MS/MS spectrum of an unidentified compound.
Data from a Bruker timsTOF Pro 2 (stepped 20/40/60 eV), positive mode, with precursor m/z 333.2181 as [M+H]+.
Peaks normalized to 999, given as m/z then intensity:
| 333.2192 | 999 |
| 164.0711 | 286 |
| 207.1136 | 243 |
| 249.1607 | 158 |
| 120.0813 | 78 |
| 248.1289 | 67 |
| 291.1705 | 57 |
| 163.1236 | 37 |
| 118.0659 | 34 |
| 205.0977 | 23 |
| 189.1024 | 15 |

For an [M+H]+ ion, the uncharged species has mass 333.2181 - 1.0073 = 332.2108 Da.
Got 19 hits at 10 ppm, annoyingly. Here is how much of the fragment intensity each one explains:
C12H28N8OS +0.4 ppm, 89%
C19H28N2O3 +2.5 ppm, 100%
C14H29ClN6O +5.1 ppm, 84%
C13H29N6O2P +5.6 ppm, 41%
C12H25FN8O2 +7.1 ppm, 40%
Note: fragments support C19H28N2O3 best. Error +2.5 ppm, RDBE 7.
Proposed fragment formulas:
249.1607 C14H21N2O2+, loss of C5H8O
248.1289 C14H18NO3+, loss of C5H11N
207.1136 C11H15N2O2+, loss of C8H14O
164.0711 C9H10NO2+, loss of C10H19NO
120.0813 C8H10N+, loss of C11H19NO3
Hence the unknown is CC(C)N1CCN(c2ccc(C(=O)OC3CCOCC3)cc2)CC1, corresponding to C19H28N2O3.
